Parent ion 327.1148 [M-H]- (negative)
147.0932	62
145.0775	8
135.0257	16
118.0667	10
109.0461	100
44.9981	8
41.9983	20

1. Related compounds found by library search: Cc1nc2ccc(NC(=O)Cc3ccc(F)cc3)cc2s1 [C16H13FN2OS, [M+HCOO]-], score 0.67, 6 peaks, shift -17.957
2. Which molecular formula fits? C18H17FN2O3
3. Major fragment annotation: 147.0932 C9H11N2-; 145.0775 C9H9N2-; 135.0257 C8H4FO-; 118.0667 C8H8N-; 109.0461 C7H6F-; 44.9981 CHO2-; 41.9983 CNO-
4. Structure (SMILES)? O=C(Cc1ccc(F)cc1)NCc1ccc(C(=O)O)c(C2CC2)n1
5. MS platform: Orbitrap ID-X
6. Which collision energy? 60% (normalized)
